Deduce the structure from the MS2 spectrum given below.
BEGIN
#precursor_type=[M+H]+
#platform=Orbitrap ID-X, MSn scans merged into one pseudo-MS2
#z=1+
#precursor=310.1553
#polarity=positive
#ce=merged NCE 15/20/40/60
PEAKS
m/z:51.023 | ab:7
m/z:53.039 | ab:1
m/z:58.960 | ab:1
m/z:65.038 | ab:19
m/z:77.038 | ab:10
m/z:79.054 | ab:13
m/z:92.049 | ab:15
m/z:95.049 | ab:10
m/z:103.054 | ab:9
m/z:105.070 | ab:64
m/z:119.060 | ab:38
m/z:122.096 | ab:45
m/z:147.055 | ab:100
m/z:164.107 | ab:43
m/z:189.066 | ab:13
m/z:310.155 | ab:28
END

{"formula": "C18H19N3O2", "smiles": "O=C(CC1Nc2ccccc2NC1=O)NCCc1ccccc1"}
